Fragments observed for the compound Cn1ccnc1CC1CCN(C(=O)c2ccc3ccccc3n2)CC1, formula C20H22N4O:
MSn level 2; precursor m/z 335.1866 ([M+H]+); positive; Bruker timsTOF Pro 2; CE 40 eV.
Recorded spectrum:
# abundant [>30%]
128.0501 [C9H6N+] 163.1237 [C10H15N2+] 206.1295 [C11H16N3O+]
# less abundant [5-30%]
95.0609 [C5H7N2+] 96.0688 [C5H8N2+] 335.1875 [C20H23N4O+]
# low abundance [<5%]
97.0763 [C5H9N2+] 109.0763 [C6H9N2+] 130.0656 [C9H8N+] 146.0605 156.0451 [C10H6NO+] 318.1615 [C20H20N3O+]
